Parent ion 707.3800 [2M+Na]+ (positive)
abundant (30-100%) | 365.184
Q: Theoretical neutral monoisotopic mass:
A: 342.1943
Q: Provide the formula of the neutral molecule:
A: C20H26N2O3
Q: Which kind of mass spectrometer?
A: Bruker timsTOF Pro 2
Q: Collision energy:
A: 20 eV
Q: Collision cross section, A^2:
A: 264.6
